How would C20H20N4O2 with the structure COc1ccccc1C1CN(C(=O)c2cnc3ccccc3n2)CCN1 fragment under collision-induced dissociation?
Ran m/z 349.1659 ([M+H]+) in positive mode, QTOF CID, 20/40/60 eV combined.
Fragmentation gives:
<mz>200.083 129.045 349.167 156.056 102.034 150.092 157.049 331.157 91.055</mz>
<rel_int>100 71 39 34 8 7 6 5 2</rel_int>
